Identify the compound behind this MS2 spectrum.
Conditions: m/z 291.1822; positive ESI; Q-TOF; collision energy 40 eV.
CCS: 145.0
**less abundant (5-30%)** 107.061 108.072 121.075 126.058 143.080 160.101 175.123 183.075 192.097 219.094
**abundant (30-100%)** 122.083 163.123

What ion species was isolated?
[M+H]+
Molecular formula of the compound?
C15H22N4O2
Which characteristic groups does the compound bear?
amide, alcohol, secondary amine, imidazole
Resolved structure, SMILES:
CC1(C)CN(C(=O)C2(O)CNC2)C1c1nccn1C1CC1
